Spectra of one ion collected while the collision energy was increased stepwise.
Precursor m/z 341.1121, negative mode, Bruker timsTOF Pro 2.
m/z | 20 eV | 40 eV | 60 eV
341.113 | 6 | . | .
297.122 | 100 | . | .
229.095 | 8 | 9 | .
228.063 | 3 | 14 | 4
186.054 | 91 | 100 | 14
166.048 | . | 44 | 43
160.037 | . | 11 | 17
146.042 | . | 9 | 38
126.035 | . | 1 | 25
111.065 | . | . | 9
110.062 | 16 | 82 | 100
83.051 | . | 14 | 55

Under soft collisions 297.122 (C15H16F3N2O-) leads; under hard collisions 110.062 (C6H8NO-) leads.
{"adduct": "[M-H]-", "fragments": "297.122 C15H16F3N2O-, 186.054 C9H7F3N-, 166.048 C9H6F2N-, 160.037 C7H5F3N-, 110.062 C6H8NO-, 83.051 C5H7O-", "formula": "C16H17F3N2O3", "smiles": "O=C(O)C1(C(=O)N2CCN(c3ccc(C(F)(F)F)cc3)CC2)CC1"}
